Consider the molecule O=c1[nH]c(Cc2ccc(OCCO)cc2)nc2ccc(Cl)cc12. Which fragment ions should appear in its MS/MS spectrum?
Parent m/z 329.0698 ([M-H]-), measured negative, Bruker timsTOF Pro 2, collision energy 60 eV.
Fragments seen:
114.023 / 38 (C7H2N2-),
115.031 / 4 (C7H3N2-),
131.037 / 8,
143.025 / 21 (C8H3N2O-),
144.047 / 2 (C9H6NO-),
148.991 / 38 (C7H2ClN2-),
149.999 / 89 (C7H3ClN2-),
177.995 / 5 (C8H3ClN2O-),
191.062 / 5,
192.066 / 4,
219.055 / 29 (C14H7N2O-),
220.064 / 11 (C14H8N2O-),
247.051 / 100 (C15H7N2O2-),
248.057 / 63 (C15H8N2O2-),
282.020 / 18
CCS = 185.2
